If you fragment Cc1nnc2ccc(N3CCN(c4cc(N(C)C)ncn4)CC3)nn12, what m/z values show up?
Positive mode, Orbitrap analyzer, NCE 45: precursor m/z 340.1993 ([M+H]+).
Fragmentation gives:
191.129 100 C10H15N4+
165.113 34 C8H13N4+
340.198 14 C16H22N9+
176.093 14 C8H10N5+
135.066 4 C6H7N4+
